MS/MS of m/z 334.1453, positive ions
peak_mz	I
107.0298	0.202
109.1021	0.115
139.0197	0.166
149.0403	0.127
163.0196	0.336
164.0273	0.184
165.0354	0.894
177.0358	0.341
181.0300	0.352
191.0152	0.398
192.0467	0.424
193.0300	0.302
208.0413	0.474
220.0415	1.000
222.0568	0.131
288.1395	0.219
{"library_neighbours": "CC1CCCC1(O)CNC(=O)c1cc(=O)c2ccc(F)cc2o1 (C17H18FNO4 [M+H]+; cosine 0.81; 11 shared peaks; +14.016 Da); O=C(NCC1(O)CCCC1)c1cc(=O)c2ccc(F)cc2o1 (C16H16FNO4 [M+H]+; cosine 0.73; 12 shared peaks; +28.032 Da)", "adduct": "[M+H]+", "candidate_formulas": "C18H20FNO4 (+1.2 ppm), C11H26ClFN3O3P (-1.2 ppm), C11H25FNO7P (+8.3 ppm); 51 CHNOPSFCl formulas within 10 ppm", "formula": "C18H20FNO4", "fragments": "220.0415 C11H7FNO3+, 208.0413 C10H7FNO3+, 165.0354 C9H6FO2+", "smiles": "CC1(C)CCCC1(O)CNC(=O)c1cc(=O)c2ccc(F)cc2o1", "instrument": "Bruker timsTOF Pro 2", "collision_energy": "40 eV", "ccs": "183.7"}
